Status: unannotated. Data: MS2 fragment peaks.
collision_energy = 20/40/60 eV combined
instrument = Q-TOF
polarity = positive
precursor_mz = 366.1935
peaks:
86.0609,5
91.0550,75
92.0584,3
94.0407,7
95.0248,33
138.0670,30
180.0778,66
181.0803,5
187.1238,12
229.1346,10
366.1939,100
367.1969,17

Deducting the [M+H]+ adduct from the precursor gives 366.1935 - 1.0073 = 365.1862 Da.
Note: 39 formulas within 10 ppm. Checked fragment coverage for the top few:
C12H25ClFN9O +2.1 ppm, 94%
C11H25FN9O2P +2.6 ppm, 94%
C20H23N5O2 +2.9 ppm, 92%
C14H25F2N5O4 -3.4 ppm, 94%
C17H27N5O2S -6.4 ppm, 94%
Explained-intensity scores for C20H23N5O2 and C14H25F2N5O4 are indistinguishable; the molecular formula is C20H23N5O2 (+2.9 ppm, RDBE 12).
So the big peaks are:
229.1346 C14H17N2O+, loss of C6H7N3O
187.1238 C12H15N2+, loss of C8H9N3O2
180.0778 C8H10N3O2+, loss of C12H14N2
138.0670 C6H8N3O+, loss of C14H16N2O
95.0248 C4H3N2O+, loss of C16H21N3O
94.0407 C4H4N3+, loss of C16H20N2O2
91.0550 C7H7+, loss of C13H17N5O2; benzyl/tropylium
86.0609 C4H8NO+, loss of C16H16N4O
Annotated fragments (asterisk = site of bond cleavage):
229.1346 *OCC(*)c1c(C)nn(Cc2ccccc2)c1C
187.1238 *c1c(C)nn(Cc2ccccc2)c1C
180.0778 *C1COCCN1C(=O)c1cc[nH]n1
138.0670 *CCN(*)C(=O)c1cc[nH]n1
Thus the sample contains 3-(1-benzyl-3,5-dimethyl-1H-pyrazol-4-yl)-4-(1H-pyrazole-3-carbonyl)morpholine (C20H23N5O2), drawn as Cc1nn(Cc2ccccc2)c(C)c1C1COCCN1C(=O)c1cc[nH]n1.
